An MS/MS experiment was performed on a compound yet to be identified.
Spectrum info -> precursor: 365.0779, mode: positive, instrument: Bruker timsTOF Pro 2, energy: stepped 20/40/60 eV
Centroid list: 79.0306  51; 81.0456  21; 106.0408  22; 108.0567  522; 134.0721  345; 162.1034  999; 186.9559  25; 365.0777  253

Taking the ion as [M+H]+, the neutral mass is 365.0779 - 1.0073 = 364.0706 Da.
Elemental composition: C16H18BrFN4, +2.0 ppm, RDBE 9.
Formulas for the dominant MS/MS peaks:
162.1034 C9H12N3+, loss of C7H7BrFN
134.0721 C7H8N3+, loss of C9H11BrFN
108.0567 C5H6N3+, loss of C11H13BrFN
79.0306 C4H3N2+, loss of C12H16BrFN2
Final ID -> n1cccnc1N1CCC(NCc2cc(Br)ccc2F)CC1 | C16H18BrFN4
